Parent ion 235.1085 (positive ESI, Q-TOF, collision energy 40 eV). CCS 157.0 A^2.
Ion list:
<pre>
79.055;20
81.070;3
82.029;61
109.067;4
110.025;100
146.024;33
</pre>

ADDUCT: [M+H-H2O]+
FORMULA: C12H16N2O4
SMILES: Cc1ncoc1C(=O)NCC(CC1CC1)C(=O)O
